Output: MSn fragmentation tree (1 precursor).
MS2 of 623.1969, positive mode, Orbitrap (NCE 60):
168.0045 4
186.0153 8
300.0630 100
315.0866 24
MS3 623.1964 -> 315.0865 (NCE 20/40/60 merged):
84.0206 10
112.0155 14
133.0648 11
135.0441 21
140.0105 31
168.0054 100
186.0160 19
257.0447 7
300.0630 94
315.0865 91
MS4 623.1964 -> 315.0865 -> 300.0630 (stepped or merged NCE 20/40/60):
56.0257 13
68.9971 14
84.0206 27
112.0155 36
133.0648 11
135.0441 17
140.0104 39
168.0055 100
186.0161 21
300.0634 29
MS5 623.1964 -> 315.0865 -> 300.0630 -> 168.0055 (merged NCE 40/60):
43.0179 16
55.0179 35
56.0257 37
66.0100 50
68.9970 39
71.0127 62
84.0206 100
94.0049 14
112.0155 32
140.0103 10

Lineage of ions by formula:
C29H35O15+ -(C12H20O9)-> C17H15O6+ -(CH3)-> C16H12O6+ -(C9H8O)-> C7H4O5+
ADDUCT	[M+H]+
FORMULA	C29H34O15
NAME	Pectolinarin
SMILES	COc1ccc(-c2cc(=O)c3c(O)c(OC)c(OC4OC(COC5OC(C)C(O)C(O)C5O)C(O)C(O)C4O)cc3o2)cc1
REPORTED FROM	Cirsium japonicum, Linaria vulgaris, Cirsium rhinoceros and 4 more
